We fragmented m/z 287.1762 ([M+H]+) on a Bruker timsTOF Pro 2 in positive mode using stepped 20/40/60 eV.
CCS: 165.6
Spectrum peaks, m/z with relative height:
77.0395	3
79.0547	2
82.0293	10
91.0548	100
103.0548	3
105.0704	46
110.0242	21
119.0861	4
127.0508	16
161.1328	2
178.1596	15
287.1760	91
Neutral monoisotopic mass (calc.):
286.1681
Which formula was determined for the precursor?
C17H23N2O2+
Peak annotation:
178.1596 C12H20N+; 127.0508 C5H7N2O2+; 110.0242 C5H4NO2+; 105.0704 C8H9+; 91.0548 C7H7+
What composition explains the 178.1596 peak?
C12H20N+
Which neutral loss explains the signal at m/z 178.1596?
C5H3NO2
Telltale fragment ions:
91.0548 = benzyl/tropylium; 77.0395 = phenyl
Provide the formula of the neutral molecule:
C17H22N2O2
Rings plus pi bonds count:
8
Functional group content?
amide, benzene ring
2D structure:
CC(C)C(CNC(=O)Cc1ccon1)Cc1ccccc1
